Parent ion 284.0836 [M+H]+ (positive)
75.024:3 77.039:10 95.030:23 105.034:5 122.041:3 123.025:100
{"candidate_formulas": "C8H10FN9S (-0.2 ppm), C9H18ClN3O3S (+2.1 ppm), C15H10FN3O2 (+2.2 ppm), C9H12F3N3O4 (-5.9 ppm); 34 CHNOPSFCl formulas within 10 ppm", "formula": "C15H10FN3O2", "fragments": "123.025 C7H4FO+, 95.030 C6H4F+, 77.039 C6H5+", "rdbe": "12", "groups": "amide, benzene ring, aryl fluoride", "smiles": "O=C(Nc1nonc1-c1ccccc1)c1ccccc1F", "name": "2-fluoro-N-(4-phenyl-1,2,5-oxadiazol-3-yl)benzamide", "instrument": "Bruker timsTOF Pro 2", "collision_energy": "40 eV", "ccs": "157.1"}
